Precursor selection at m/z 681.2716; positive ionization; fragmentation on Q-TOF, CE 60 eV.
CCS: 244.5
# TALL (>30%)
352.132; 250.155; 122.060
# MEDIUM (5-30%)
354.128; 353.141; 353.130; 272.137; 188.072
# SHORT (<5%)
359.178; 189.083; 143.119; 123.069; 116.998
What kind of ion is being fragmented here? [2M+Na]+. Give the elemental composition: C14H23N3O4S. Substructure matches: sulfone, methoxy, urea, pyridine. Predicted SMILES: N(Cc1ccc(OC)nc1)C(=O)N(CC)C(C)CS(C)(=O)=O. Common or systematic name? 3-ethyl-3-(1-methanesulfonylpropan-2-yl)-1-[(6-methoxypyridin-3-yl)methyl]urea.
